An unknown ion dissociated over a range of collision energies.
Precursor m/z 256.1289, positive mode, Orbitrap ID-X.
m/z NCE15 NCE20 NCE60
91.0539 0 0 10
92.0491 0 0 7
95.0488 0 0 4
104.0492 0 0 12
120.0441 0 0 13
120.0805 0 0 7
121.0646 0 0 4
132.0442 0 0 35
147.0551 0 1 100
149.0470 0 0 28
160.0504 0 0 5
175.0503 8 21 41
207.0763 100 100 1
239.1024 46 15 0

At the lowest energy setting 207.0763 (C10H11N2O3+) is the base peak; at the highest, 147.0551 (C8H7N2O+) is.
{"adduct": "[M+NH4]+", "fragments": "239.1024 C11H15N2O4+, 207.0763 C10H11N2O3+, 175.0503 C9H7N2O2+, 149.0470 C8H7NO2+, 147.0551 C8H7N2O+, 132.0442 C8H6NO+, 120.0441 C7H6NO+, 104.0492 C7H6N+", "formula": "C11H14N2O4", "smiles": "COC(=O)Nc1ccc(C)c(NC(=O)OC)c1", "name": "Obtucarbamate A"}
